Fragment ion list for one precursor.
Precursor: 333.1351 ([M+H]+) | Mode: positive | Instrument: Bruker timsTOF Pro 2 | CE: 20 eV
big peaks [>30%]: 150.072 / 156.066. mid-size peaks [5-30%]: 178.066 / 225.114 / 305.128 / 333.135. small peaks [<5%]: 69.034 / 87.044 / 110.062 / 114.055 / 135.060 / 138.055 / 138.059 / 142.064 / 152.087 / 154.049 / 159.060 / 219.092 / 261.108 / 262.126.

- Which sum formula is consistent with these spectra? C16H17FN4O3
- SMILES: O=C(c1cn(C2COCC2O)nn1)N1CCc2cc(F)ccc2C1
